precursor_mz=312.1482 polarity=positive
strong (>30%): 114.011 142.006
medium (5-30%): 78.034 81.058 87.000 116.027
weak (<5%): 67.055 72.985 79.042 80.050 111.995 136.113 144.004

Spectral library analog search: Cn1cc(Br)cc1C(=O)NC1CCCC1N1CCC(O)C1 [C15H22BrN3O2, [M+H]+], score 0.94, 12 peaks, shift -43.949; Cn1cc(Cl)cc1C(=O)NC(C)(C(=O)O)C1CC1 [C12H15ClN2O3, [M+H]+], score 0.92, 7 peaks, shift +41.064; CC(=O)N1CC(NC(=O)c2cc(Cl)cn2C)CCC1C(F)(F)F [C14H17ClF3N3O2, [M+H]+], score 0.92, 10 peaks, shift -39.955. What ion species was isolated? [M+H]+. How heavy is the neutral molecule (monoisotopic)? 311.1401. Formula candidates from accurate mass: C13H21N5O2S (-2.2 ppm), C15H22ClN3O2 (+2.8 ppm), C8H16F3N9O (-6.6 ppm); 28 CHNOPSFCl formulas within 10 ppm. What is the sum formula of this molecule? C15H22ClN3O2. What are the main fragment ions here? 142.006 C6H5ClNO+; 116.027 C5H7ClN+; 114.011 C5H5ClN+; 81.058 C5H7N+; 78.034 C5H4N+. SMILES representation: Cn1cc(Cl)cc1C(=O)NC1CCCC1N1CCC(O)C1. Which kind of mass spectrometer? Bruker timsTOF Pro 2. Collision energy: 60 eV. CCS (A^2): 176.1.
